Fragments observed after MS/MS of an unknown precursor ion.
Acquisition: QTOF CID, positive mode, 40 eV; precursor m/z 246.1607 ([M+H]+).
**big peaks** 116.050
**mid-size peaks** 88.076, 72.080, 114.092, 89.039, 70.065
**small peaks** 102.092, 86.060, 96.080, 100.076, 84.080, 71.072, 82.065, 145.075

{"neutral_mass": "245.1528", "precursor_ion": "C14H20N3O+", "fragments": "116.050 C8H6N+; 88.076 C4H10NO+; 72.080 C4H10N+", "diagnostic_ions": "100.076 = methylene-morpholinium", "formula": "C14H19N3O", "rdbe": "7", "groups": "secondary amine, tertiary amine, nitrile, benzene ring, morpholine", "name": "3-({[(4-methylmorpholin-2-yl)methyl]amino}methyl)benzonitrile", "smiles": "CN1CCOC(CNCc2cccc(C#N)c2)C1"}
